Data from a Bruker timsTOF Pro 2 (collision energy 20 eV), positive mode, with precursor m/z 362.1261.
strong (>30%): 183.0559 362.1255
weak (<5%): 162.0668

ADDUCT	[M+H]+
CANDIDATE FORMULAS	C13H17F2N5O5 (-2.6 ppm), C9H13F6N9 (-2.7 ppm), C19H15N5O3 (+3.7 ppm); 85 CHNOPSFCl formulas within 10 ppm
FORMULA	C19H15N5O3
SMILES	O=C(OCCn1nc2ccccn2c1=O)c1ccccc1-c1cncnc1
